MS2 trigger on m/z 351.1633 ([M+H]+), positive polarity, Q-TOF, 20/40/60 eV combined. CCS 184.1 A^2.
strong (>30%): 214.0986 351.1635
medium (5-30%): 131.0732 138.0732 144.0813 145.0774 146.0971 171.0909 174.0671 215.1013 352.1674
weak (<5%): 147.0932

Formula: C17H20F2N4O2
Name: 6,6-difluoro-N-[5-methyl-1-(4-methylphenyl)-1H-pyrazol-3-yl]-1,4-oxazepane-4-carboxamide
Smiles: Cc1ccc(-n2nc(NC(=O)N3CCOCC(F)(F)C3)cc2C)cc1
